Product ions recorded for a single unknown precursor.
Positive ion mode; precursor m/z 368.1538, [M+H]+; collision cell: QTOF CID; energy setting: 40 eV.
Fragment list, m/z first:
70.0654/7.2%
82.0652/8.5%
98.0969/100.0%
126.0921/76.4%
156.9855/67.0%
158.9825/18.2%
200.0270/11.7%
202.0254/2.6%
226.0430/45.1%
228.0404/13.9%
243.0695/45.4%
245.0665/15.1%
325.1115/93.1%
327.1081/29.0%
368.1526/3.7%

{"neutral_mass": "367.1463", "fragments": "325.1115 C16H19ClFN2O2+, 243.0695 C11H13ClFN2O+, 156.9855 C7H3ClFO+, 126.0921 C7H12NO+, 98.0969 C6H12N+", "formula": "C18H23ClFN3O2", "rdbe": "8", "smiles": "CC1NCCCC1C(=O)N1CCN(C(=O)c2ccc(Cl)cc2F)CC1"}
